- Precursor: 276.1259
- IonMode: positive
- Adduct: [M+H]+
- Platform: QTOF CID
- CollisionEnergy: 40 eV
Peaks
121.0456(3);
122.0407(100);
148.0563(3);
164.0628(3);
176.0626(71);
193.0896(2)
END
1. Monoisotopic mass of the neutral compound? 275.1182
2. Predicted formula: C13H14FN5O
3. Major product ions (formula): 176.0626 C9H7FN3+; 164.0628 C8H7FN3+
4. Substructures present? urea; benzene ring; aryl fluoride
5. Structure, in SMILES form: O=C(NCc1nc(-c2ccc(F)cc2)n[nH]1)NC1CC1
